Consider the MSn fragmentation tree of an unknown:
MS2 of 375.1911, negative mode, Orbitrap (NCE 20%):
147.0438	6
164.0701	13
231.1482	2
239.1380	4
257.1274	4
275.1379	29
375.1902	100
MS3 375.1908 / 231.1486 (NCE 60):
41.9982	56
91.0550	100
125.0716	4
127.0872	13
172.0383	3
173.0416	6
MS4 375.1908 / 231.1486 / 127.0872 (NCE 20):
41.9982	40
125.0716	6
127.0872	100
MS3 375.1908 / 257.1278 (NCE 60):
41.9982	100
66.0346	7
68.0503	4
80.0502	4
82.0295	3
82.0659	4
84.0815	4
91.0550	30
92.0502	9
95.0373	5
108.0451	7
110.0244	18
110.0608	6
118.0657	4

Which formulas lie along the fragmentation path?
C20H27N2O5-, minus C6H8O4 gives C14H19N2O-, minus C8H8 gives C6H11N2O-
C20H27N2O5-, minus C5H10O3 gives C15H17N2O2-
1. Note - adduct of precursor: [M-H]-
2. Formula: C20H28N2O5
3. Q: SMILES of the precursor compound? CC(C)(C)OC(=O)N1CCC(C(=O)NC(Cc2ccccc2)C(=O)O)CC1
